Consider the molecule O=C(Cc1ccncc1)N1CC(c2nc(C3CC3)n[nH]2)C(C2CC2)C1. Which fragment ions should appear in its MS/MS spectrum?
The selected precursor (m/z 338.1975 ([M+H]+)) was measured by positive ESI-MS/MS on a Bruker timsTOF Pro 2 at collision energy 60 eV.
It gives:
- 190.1346 | 173 = C11H16N3+
- 188.1192 | 93 = C11H14N3+
- 160.0879 | 172 = C9H10N3+
- 148.0874 | 118 = C8H10N3+
- 123.0796 | 104 = C8H11O+
- 120.0449 | 999 = C7H6NO+
- 110.0722 | 95 = C5H8N3+
- 92.0500 | 328 = C6H6N+
Ion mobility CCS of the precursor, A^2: 194.7
